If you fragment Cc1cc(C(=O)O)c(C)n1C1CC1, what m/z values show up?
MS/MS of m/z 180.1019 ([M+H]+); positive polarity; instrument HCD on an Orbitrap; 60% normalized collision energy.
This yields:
67.0539:129 79.0539:287[C6H7+] 80.0491:199[C5H6N+] 94.0648:999[C6H8N+] 95.0489:144 95.0726:177[C6H9N+] 106.0648:197[C7H8N+] 120.0805:298[C8H10N+]
